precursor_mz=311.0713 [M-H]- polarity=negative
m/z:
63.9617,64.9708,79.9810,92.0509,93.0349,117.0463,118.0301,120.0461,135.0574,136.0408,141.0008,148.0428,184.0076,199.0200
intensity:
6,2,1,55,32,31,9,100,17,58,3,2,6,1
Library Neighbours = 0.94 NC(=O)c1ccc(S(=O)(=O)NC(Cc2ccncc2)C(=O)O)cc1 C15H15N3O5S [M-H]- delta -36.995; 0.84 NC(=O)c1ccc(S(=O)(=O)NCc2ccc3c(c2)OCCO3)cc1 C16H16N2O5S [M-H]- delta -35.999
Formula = C13H16N2O5S
Groups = carboxylic acid, amide, sulfonamide, benzene ring, pyrrolidine
Smiles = NC(=O)c1ccc(S(=O)(=O)N2CCC(CC(=O)O)C2)cc1
Instrument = Bruker timsTOF Pro 2
Collision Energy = 60 eV
Ccs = 161.7
